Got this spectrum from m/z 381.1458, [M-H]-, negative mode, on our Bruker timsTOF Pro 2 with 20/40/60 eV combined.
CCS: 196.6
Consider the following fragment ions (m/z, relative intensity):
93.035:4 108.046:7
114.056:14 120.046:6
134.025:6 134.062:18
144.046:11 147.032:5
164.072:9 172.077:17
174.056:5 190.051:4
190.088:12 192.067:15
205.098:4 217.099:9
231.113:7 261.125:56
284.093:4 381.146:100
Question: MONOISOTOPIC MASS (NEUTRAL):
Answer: 382.1529
Question: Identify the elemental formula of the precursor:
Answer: C21H21N2O5-
Question: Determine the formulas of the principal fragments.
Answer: 261.125 C14H17N2O3-; 172.077 C11H10NO-; 134.062 C8H8NO-
Question: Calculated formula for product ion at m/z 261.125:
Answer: C14H17N2O3-
Question: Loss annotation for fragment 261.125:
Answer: C7H4O2
Question: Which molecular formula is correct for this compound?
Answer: C21H22N2O5
Question: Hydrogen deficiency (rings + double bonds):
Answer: 12
Question: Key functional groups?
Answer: amide, phenol, benzene ring, pyrrolidine
Question: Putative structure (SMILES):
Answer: O=C(Nc1ccc2c(c1)OCCCO2)C1CCCN1C(=O)c1ccccc1O
